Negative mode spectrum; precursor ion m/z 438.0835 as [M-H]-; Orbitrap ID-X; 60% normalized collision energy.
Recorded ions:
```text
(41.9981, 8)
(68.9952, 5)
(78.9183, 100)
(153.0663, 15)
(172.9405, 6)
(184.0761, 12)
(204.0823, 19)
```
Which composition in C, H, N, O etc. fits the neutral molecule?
C19H23BrFN3O3
Precursor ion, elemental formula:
C19H22BrFN3O3-
For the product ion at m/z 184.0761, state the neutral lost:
C7H12BrFN2O2
What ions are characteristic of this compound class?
78.9183 = bromide, 41.9981 = cyanate
Structure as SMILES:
CC1CCNC(=O)C1NC(=O)C1CCCCN1C(=O)c1ccc(Br)c(F)c1
